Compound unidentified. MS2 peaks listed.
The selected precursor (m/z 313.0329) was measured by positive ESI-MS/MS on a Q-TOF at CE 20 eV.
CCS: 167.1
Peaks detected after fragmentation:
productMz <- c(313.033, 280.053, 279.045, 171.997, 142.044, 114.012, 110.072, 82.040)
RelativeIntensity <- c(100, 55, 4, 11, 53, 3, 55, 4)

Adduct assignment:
[M+H]+
Formula:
C12H10ClFN4OS
functional_groups:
thioether; benzene ring; aryl fluoride; aryl chloride
Tentative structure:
CCn1ncnc1CSc1nc2cc(F)cc(Cl)c2o1
Name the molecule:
7-chloro-2-{[(1-ethyl-1H-1,2,4-triazol-5-yl)methyl]sulfanyl}-5-fluoro-1,3-benzoxazole
